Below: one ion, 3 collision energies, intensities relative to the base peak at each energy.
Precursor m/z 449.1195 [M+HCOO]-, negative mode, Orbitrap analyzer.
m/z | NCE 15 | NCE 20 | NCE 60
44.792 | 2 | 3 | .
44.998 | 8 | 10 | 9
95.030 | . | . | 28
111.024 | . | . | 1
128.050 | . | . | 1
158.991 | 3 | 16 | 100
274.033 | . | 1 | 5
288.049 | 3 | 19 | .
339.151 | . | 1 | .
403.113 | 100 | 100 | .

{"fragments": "403.113 C20H20FN2O4S-, 95.030 C6H4F-", "formula": "C20H21FN2O4S", "smiles": "COCCCNC(=O)Cn1cc(S(=O)(=O)c2ccc(F)cc2)c2ccccc21"}
